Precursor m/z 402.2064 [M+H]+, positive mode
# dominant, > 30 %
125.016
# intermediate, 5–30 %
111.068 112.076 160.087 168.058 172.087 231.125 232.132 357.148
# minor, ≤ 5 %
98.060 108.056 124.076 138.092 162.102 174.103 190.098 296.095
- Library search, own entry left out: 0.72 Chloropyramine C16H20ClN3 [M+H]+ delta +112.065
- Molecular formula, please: C21H28ClN5O
- What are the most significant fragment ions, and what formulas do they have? 357.148 C19H22ClN4O+, 231.125 C12H15N4O+, 172.087 C10H10N3+, 168.058 C9H11ClN+, 160.087 C9H10N3+, 125.016 C7H6Cl+, 112.076 C6H10NO+, 98.060 C5H8NO+
- Which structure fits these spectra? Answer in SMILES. CN(C)CCN(Cc1cccc(Cl)c1)C(=O)C1CCN(c2cnccn2)CC1
- Which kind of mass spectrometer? Bruker timsTOF Pro 2
- Collision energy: 40 eV
- CCS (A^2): 204.1
